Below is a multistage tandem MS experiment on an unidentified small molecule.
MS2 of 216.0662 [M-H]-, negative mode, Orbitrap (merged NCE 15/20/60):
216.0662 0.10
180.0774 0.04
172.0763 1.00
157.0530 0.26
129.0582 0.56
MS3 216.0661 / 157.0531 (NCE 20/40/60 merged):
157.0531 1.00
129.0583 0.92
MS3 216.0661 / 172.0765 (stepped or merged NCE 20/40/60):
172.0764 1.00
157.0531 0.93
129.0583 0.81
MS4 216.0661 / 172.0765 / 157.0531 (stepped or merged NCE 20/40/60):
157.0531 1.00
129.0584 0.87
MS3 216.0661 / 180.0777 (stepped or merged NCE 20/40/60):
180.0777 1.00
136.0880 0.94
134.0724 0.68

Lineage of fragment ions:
C12H10NO3-, minus C2H3O2 gives C10H7NO-
C12H10NO3-, minus CO2 gives C11H10NO-, minus CH3 gives C10H7NO-
1. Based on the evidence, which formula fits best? C12H11NO3
2. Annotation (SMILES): COc1cccc(-c2c[nH]cc2C(=O)O)c1
